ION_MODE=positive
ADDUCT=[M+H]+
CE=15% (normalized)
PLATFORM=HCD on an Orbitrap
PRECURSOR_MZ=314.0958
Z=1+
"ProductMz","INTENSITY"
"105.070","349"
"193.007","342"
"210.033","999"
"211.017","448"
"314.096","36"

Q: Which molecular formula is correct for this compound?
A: C16H15N3O2S
Q: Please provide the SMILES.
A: Cc1csc2ncc(C(=O)NC(C)c3ccccc3)c(=O)n12
Q: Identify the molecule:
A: 3-methyl-5-oxo-N-(1-phenylethyl)-5H-thiazolo[3,2-a]pyrimidine-6-carboxamide
